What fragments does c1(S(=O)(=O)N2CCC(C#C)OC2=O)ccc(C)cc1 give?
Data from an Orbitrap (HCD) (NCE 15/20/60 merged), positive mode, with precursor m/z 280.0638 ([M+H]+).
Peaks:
mz:65.038 ab:12; mz:80.049 ab:6; mz:91.054 ab:79; mz:109.064 ab:27; mz:139.021 ab:4; mz:155.016 ab:100; mz:184.043 ab:69; mz:280.064 ab:13
